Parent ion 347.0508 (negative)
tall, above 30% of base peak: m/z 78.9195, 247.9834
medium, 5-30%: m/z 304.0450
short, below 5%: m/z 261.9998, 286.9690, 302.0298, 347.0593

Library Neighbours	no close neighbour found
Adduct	[M-H]-
Formula	C15H17BrN4O
Fragments	304.0450 C14H15BrN3-; 247.9834 C10H7BrN3-; 78.9195 Br-
Neutral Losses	CHNO (isocyanic acid) to 304.0450
Groups	amide; benzene ring; pyrimidine; aryl bromide
Smiles	CC(C)C(Nc1ccnc(-c2ccc(Br)cc2)n1)C(N)=O
Instrument	Bruker timsTOF Pro 2
Collision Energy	40 eV
Ccs	175.2
